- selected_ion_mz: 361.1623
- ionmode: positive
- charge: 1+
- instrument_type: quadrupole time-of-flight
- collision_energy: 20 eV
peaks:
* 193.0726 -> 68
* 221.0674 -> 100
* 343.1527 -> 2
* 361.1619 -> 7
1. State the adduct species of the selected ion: [M+H]+
2. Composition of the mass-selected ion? C16H21N6O4+
3. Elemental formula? C16H20N6O4
4. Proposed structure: Cn1cnc2c1c(=O)n(CC(=O)NC1CCN(C3CC3)C1=O)c(=O)n2C
